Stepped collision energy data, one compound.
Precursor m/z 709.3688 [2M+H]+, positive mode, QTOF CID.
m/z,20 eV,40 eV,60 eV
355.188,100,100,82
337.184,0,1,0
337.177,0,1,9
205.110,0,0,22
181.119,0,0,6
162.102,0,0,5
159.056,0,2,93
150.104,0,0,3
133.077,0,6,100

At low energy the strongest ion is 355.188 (C18H23N6O2+), but at high energy 133.077 (C8H9N2+) outgrows it.
{"fragments": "355.188 C18H23N6O2+; 205.110 C10H13N4O+; 159.056 C9H7N2O+; 133.077 C8H9N2+", "formula": "C18H22N6O2", "smiles": "Cc1ccc2ncc(C(=O)NCC3CC(c4nncn4C)CC3O)n2c1"}
